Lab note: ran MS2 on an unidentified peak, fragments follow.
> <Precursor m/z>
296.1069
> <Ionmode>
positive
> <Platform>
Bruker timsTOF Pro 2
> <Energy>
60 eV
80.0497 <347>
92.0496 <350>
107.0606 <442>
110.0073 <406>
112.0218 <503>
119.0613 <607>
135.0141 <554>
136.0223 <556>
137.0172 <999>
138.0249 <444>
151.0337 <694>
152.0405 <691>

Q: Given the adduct [M+H]+, what is the neutral mass? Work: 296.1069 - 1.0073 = 295.0996 Da.
Formula: C13H17N3O3S, +1.9 ppm, RDBE 7 (one of 34 candidates at 10 ppm).
Observed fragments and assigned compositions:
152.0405 C7H8N2S+, loss of C6H10NO3
151.0337 C7H7N2S+, loss of C6H11NO3
138.0249 C6H6N2S+, loss of C7H12NO3
137.0172 C6H5N2S+, loss of C7H13NO3
136.0223 C7H6NS+, loss of C6H12N2O3
135.0141 C7H5NS+, loss of C6H13N2O3
80.0497 C5H6N+, loss of C8H12N2O3S
Annotation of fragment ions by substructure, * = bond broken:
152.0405 *c1cc2c(C)nn(C)c2s1
151.0337 *c1cc2c(C)nn(C)c2s1
Annotation: Cc1nn(C)c2sc(C(=O)N(CC(=O)O)C(C)C)cc12, C13H17N3O3S
